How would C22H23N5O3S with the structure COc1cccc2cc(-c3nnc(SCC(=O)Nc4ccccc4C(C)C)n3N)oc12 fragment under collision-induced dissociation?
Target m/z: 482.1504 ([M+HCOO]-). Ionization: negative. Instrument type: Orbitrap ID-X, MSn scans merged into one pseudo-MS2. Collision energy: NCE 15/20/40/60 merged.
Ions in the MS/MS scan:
above 30% of base peak: [57.9755 201.9966 217.0199 245.0260 261.0448 301.0396 347.1510 362.1617 436.1445]
5-30%: [158.0248 332.1276 346.1433]
